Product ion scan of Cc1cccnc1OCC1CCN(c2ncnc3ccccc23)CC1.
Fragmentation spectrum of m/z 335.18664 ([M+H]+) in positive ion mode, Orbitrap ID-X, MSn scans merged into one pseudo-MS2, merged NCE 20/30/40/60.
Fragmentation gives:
large (over 30%): m/z 226.13387 [C14H16N3+]
medium (5 to 30%): m/z 129.04461 [C8H5N2+], 158.07115 [C9H8N3+], 172.08692 [C10H10N3+], 335.18637 [C20H23N4O+]
small (up to 5%): m/z 41.03861 [C3H5+], 69.06979 [C5H9+], 79.05414 [C6H7+], 81.06979 [C6H9+], 130.03987, 146.07118 [C8H8N3+], 198.10253 [C12H12N3+]
